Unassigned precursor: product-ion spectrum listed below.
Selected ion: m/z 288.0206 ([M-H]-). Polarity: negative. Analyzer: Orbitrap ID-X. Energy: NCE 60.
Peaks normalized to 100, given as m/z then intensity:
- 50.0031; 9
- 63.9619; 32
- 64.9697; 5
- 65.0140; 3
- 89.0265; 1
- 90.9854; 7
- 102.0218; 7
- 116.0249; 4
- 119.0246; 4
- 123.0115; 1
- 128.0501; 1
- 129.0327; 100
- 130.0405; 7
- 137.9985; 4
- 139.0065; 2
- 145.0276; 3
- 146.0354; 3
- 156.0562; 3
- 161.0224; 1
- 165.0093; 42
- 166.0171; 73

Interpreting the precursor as [M-H]- gives M = 288.0206 + 1.0073, i.e. 289.0279 Da.
Formula: C10H12ClN3O3S, -3.2 ppm, RDBE 6 (one of 26 candidates at 5 ppm).
Working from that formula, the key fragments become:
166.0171 C7H5ClN3-, loss of C3H6O3S
130.0405 C7H4N3-, loss of C3H7ClO3S
90.9854 C2H3O2S-, loss of C8H8ClN3O
64.9697 HO2S-, loss of C10H10ClN3O
63.9619 O2S-, loss of C10H11ClN3O
We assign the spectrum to N-(4-chloro-1H-indazol-5-yl)-2-methoxyethane-1-sulfonamide, formula C10H12ClN3O3S, SMILES COCCS(=O)(=O)Nc1ccc2[nH]ncc2c1Cl.
